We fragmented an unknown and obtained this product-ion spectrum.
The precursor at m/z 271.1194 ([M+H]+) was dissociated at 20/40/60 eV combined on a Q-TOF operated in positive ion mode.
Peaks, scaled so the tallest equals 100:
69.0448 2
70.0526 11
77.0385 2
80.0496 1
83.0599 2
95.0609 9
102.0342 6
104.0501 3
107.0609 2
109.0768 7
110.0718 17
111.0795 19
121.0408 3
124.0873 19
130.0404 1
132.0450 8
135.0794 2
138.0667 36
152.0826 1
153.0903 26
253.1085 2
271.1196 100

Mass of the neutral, [M+H]+ basis: 271.1194 - 1.0073 = 270.1121 Da
formula_candidates=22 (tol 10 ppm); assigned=C14H14N4O2; error=+1.7 ppm; rdbe=10
Proposed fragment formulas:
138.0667 C6H8N3O+, loss of C8H7NO
132.0450 C8H6NO+, loss of C6H9N3O
124.0873 C6H10N3+, loss of C8H5NO2
110.0718 C5H8N3+, loss of C9H7NO2
102.0342 C7H4N+, loss of C7H11N3O2
95.0609 C5H7N2+, loss of C9H8N2O2
Q: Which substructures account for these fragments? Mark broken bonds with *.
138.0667 *C(=O)Nc1c(C)n[nH]c1C
132.0450 *COc1ccccc1C#N
110.0718 *Nc1c(C)n[nH]c1C
102.0342 *c1ccccc1C#N
Answer: C14H14N4O2, Cc1n[nH]c(C)c1NC(=O)COc1ccccc1C#N
